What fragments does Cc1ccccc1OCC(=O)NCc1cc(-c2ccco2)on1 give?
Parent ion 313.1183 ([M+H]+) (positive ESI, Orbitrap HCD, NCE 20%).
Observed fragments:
strong (>30%): 42.034 [C2H4N+] 121.065 [C8H9O+] 149.060 [C9H9O2+] 177.066 [C9H9N2O2+] 178.086 [C10H12NO2+] 313.118 [C17H17N2O4+]
medium (5-30%): 81.033 160.076 [C10H10NO+] 165.066 [C8H9N2O2+] 295.108 [C17H15N2O3+]
weak (<5%): 44.049 [C2H6N+] 95.013 133.065 [C9H9O+] 148.039 [C8H6NO2+] 150.091 [C9H12NO+] 205.061 [C10H9N2O3+] 227.082 [C13H11N2O2+]
